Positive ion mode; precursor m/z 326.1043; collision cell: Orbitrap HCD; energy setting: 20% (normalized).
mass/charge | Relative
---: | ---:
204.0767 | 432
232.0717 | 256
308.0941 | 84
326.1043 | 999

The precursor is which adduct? [M+H]+. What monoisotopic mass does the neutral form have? 325.0975. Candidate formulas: C13H16ClF4N3 (+0.4 ppm), C16H12FN5O2 (-1.5 ppm), C19H11N5O (+2.0 ppm), C17H16N3O2P (-3.0 ppm), C11H15N7O3S (+4.0 ppm); 30 CHNOPSFCl formulas within 5 ppm. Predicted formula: C16H12FN5O2. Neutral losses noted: H2O (water) to 308.0941. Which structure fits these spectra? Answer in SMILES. Cc1cc(Oc2cncnc2)cc(C(=O)Nc2ccc(F)cn2)n1. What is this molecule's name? Auglurant.
